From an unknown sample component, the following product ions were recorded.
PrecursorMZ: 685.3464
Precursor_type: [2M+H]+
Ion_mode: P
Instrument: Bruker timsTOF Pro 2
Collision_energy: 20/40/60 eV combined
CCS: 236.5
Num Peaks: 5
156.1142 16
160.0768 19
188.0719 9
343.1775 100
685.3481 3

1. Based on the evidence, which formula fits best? C18H22N4O3
2. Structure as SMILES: c1c(OC)ccc2[nH]cc(CC(=O)N3CCC4C(C3)NC(=O)N4C)c12
3. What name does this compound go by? (3aR,7aS)-5-[2-(5-methoxy-1H-indol-3-yl)acetyl]-1-methyl-octahydro-1H-imidazo[4,5-c]pyridin-2-one
